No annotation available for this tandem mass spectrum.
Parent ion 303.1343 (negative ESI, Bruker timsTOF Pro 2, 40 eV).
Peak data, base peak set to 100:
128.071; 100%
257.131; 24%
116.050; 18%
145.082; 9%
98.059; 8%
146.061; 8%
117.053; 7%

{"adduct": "[M+HCOO]-", "formula": "C15H18N2O2", "name": "N-[(1H-indol-2-yl)methyl]oxane-4-carboxamide", "smiles": "O=C(NCc1cc2ccccc2[nH]1)C1CCOCC1"}
